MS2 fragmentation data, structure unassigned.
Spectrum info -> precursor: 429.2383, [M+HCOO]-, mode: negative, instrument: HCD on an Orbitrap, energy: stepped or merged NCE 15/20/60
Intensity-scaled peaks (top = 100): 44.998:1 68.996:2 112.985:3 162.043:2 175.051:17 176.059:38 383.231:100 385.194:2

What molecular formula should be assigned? C23H32N2O3
Propose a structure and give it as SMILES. CC1CCC2C(C)(C)C(O)CCC2(C)C12Cc1c(O)cc3c(c1O2)C(N)=NC3
